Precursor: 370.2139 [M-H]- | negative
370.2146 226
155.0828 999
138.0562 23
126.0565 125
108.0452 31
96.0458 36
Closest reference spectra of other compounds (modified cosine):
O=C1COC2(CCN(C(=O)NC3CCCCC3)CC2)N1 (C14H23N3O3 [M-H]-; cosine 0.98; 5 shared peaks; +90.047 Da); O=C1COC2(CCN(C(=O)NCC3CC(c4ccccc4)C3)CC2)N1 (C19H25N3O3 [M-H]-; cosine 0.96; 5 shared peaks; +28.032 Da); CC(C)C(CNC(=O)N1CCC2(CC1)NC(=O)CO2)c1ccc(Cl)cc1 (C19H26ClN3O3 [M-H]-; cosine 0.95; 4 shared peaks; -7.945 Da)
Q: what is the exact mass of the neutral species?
371.2209
MolecularFormula:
C21H29N3O3
Which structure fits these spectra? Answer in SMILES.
O=C1COC2(CCN(C(=O)NCC3(Cc4ccccc4)CCCC3)CC2)N1
Instrument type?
Bruker timsTOF Pro 2
Collision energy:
20 eV
Collision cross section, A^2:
192.8
